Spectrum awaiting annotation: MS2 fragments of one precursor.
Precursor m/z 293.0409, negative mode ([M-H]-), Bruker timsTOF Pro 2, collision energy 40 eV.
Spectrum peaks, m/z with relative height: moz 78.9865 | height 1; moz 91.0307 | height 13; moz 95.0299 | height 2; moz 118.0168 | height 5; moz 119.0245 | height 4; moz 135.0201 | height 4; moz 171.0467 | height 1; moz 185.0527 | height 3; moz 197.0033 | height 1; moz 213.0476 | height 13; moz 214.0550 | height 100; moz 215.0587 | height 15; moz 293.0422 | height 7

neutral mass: 294.0474
formula: C13H11FN2O3S
rdbe: 9
groups: amide; benzene ring; pyridine; aryl fluoride
name: 3-fluoro-N-(6-methanesulfonylpyridin-3-yl)benzamide
smiles: c1(C(=O)Nc2ccc(S(C)(=O)=O)nc2)cccc(F)c1
